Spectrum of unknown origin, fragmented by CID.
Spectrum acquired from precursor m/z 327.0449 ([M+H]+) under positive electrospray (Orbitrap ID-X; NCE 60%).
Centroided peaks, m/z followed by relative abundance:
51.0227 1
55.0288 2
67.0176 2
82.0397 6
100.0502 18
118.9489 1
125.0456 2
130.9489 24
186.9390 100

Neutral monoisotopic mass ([M+H]+): 327.0449 - 1.0073 = 326.0376 Da
Allowing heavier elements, C12H15BrN4O2 fits at -0.7 ppm (RDBE 7).
Fragment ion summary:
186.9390 C6H4BrO2+, loss of C6H12N4
130.9489 C4H4Br+, loss of C8H12N4O2
82.0397 C3H4N3+, loss of C9H12BrNO2
Likely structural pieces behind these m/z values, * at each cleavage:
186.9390 *C(=O)c1oc(Br)cc1C
82.0397 *Cc1nncn1*
The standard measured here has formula C12H15BrN4O2 and structure Cc1cc(Br)oc1C(=O)NCc1nncn1C(C)C.
